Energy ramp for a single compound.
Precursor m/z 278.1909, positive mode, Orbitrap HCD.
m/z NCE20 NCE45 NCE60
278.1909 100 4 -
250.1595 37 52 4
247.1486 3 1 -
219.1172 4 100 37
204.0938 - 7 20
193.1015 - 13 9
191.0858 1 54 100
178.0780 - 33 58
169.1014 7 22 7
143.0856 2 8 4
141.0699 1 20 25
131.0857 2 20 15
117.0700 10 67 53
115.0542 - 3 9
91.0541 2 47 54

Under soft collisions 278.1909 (C20H24N+) leads; under hard collisions 191.0858 (C15H11+) leads.
Adduct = [M+H]+
Fragments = 250.1595 C18H20N+, 219.1172 C17H15+, 204.0938 C16H12+, 193.1015 C15H13+, 191.0858 C15H11+, 178.0780 C14H10+, 169.1014 C13H13+, 141.0699 C11H9+
Formula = C20H23N
Class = Benzenoids > Anthracenes
Name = maprotiline
Smiles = CNCCCC12CCC(c3ccccc31)c1ccccc12
